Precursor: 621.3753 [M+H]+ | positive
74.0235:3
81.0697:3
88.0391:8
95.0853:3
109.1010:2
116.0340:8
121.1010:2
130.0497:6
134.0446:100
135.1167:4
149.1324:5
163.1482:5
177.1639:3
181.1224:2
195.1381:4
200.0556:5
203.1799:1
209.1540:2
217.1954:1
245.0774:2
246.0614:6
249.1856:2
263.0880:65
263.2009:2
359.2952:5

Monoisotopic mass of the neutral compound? 620.3673. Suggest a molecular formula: C33H52N2O9. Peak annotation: 263.0880 C9H15N2O7+; 134.0446 C4H8NO4+; 88.0391 C3H6NO2+. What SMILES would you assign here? C(CC(N)C(=O)O)C(=O)NC(CC(=O)O)C(=O)OC1CCC2(C)C(CCC3C2CCC2(C)C(C(C)CCC(=O)O)CCC32)C1. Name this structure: GSTO-IN-2. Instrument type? Orbitrap ID-X. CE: 30% (normalized).
